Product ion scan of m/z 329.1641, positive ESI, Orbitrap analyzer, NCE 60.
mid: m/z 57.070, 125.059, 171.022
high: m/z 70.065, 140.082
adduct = [M+H]+
neutral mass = 328.1569
candidate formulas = C14H24N4O3S (-0.3 ppm), C12H18F2N8O (-1.0 ppm), C11H22F2N4O5 (+3.0 ppm); 20 CHNOPSFCl formulas within 5 ppm
formula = C14H24N4O3S
rdbe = 5
smiles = CCCCS(=O)(=O)N1CCC(Oc2ccc(N(C)C)nn2)C1
